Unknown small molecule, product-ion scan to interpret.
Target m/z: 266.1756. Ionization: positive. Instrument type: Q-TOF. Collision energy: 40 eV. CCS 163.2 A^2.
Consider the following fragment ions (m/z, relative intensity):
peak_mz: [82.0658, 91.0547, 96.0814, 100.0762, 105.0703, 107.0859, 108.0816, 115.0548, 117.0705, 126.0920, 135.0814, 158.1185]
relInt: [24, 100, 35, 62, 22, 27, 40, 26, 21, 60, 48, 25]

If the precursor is [M+H]+, then M = 266.1756 - 1.0073 = 265.1683 Da.
My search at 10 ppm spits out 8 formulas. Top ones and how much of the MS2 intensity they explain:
C15H23NO3 +2.0 ppm, 95%
C9H24N5O2P +5.9 ppm, 42%
C13H20FN5 -7.4 ppm, 60%
C8H20FN7O2 +7.8 ppm, 62%
Formula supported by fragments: C15H23NO3, +2.0 ppm, RDBE 5.
Annotated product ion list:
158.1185 C8H16NO2+, loss of C7H8O
135.0814 C9H11O+, loss of C6H13NO2
126.0920 C7H12NO+, loss of C8H12O2
115.0548 C9H7+, loss of C6H17NO3
108.0816 C7H10N+, loss of C8H14O3
107.0859 C8H11+, loss of C7H13NO3
100.0762 C5H10NO+, loss of C10H14O2
96.0814 C6H10N+, loss of C9H14O3
91.0547 C7H7+, loss of C8H17NO3
Fragmentation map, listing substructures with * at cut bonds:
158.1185 *CCN1CC(OC)CC1CO
135.0814 *CCOc1cccc(C)c1
91.0547 *c1cccc(C)c1
The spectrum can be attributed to [(2S,4S)-4-methoxy-1-[2-(3-methylphenoxy)ethyl]pyrrolidin-2-yl]methanol, C15H23NO3, COC1CC(CO)N(CCOc2cccc(C)c2)C1.
